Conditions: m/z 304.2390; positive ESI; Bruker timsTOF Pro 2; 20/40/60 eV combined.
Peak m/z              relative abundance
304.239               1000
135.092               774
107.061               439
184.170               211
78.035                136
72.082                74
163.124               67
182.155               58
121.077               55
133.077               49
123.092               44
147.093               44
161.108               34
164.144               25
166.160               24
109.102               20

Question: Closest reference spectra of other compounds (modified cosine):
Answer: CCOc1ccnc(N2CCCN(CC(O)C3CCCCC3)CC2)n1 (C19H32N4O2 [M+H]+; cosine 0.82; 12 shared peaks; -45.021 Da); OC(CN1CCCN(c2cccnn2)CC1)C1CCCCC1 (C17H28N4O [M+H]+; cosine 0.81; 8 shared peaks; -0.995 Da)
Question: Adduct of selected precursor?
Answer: [M+H]+
Question: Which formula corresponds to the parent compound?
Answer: C18H29N3O
Question: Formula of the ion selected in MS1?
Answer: C18H30N3O+
Question: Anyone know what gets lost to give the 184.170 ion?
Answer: C7H8N2
Question: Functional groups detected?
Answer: alcohol; tertiary amine; pyridine
Question: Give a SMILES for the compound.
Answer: OC(CN1CCCN(c2ccccn2)CC1)C1CCCCC1
